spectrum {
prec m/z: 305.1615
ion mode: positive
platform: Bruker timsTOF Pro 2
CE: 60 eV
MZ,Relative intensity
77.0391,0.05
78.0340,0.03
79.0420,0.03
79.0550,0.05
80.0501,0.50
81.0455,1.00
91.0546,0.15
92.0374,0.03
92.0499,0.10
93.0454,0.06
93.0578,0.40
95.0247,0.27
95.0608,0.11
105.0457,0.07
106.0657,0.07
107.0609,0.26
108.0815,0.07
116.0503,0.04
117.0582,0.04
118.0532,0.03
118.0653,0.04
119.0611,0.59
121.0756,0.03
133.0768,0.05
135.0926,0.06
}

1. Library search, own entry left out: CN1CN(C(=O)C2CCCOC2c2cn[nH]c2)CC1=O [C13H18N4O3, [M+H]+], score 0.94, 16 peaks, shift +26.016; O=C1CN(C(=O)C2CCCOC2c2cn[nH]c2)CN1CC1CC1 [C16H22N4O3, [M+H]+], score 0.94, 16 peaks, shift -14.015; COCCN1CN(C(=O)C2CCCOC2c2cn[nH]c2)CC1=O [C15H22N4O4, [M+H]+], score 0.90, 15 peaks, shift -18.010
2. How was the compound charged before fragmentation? [M+H]+
3. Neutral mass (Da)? 304.1535
4. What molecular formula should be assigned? C15H20N4O3
5. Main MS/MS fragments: 119.0611 C7H7N2+; 81.0455 C4H5N2+; 80.0501 C5H6N+
6. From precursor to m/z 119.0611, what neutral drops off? C8H14N2O3
7. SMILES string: C1(c2cn[nH]c2)OCCCC1C(=O)N1CC(=O)N(C2CC2)C1
